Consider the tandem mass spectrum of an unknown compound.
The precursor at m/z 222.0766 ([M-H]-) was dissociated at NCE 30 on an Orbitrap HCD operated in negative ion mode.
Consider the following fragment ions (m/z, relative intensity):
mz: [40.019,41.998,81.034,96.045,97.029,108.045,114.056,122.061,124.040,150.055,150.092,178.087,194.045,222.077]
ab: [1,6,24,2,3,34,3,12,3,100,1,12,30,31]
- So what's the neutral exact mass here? 223.0845
- Formula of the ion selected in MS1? C11H12NO4-
- Which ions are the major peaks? 194.045 C9H8NO4-; 178.087 C10H12NO2-; 150.055 C8H8NO2-; 122.061 C7H8NO-; 108.045 C6H6NO-; 97.029 C5H5O2-; 81.034 C5H5O-; 41.998 CNO-
- Formula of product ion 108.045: C6H6NO-
- What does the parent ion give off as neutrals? C2H4 (ethylene) to 194.045, CO2 (carbon dioxide) to 178.087
- Anything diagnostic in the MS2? 41.998 = cyanate
- Which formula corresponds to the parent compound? C11H13NO4
- Total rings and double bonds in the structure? 6
- Detected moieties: carboxylic acid, amide, furan
- Structure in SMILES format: Cc1occc1C(=O)NC1(C(=O)O)CCC1
